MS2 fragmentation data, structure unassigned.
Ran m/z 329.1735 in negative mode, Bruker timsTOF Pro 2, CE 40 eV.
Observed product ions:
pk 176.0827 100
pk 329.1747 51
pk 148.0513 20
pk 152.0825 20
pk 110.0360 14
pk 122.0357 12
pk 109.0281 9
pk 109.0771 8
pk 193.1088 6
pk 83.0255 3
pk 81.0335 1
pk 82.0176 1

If [M-H]- is correct, the neutral compound is 329.1735 + 1.0073 = 330.1808 Da.
Formula: C16H22N6O2, +1.1 ppm, RDBE 9 (one of 36 candidates at 10 ppm).
Diagnostic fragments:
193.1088 C9H13N4O-, loss of C7H8N2O
176.0827 C9H10N3O-, loss of C7H11N3O
152.0825 C7H10N3O-, loss of C9H11N3O
148.0513 C7H6N3O-, loss of C9H15N3O
122.0357 C5H4N3O-, loss of C11H17N3O
110.0360 C4H4N3O-, loss of C12H17N3O
109.0771 C6H9N2-, loss of C10H12N4O2
Compound: CCCn1cc(C(=O)NC2CCCN(c3ncc[nH]c3=O)C2)cn1; Formula: C16H22N6O2
